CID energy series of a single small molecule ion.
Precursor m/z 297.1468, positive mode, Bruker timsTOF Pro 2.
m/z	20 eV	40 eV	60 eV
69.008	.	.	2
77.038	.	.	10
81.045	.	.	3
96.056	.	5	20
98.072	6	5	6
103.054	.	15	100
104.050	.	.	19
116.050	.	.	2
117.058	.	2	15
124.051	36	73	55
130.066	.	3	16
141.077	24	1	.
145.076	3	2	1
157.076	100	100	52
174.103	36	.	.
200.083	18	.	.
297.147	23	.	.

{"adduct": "[M+H]+", "formula": "C15H16N6O", "smiles": "Cn1ccc(NC(=O)NCc2ncc(-c3ccccc3)[nH]2)n1", "name": "3-(1-methyl-1H-pyrazol-3-yl)-1-[(5-phenyl-1H-imidazol-2-yl)methyl]urea"}
